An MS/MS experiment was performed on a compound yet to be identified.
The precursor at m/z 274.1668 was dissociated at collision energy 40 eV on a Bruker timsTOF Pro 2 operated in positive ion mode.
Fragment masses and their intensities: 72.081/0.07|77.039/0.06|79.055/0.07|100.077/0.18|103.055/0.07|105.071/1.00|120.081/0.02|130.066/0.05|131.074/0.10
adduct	[M+H]+
neutral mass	273.1590
precursor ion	C14H20N5O+
diagnostic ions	77.039 = phenyl
formula	C14H19N5O
groups	amide; benzene ring
smiles	Cc1ccc(Cc2nnn(CC(=O)NC(C)C)n2)cc1
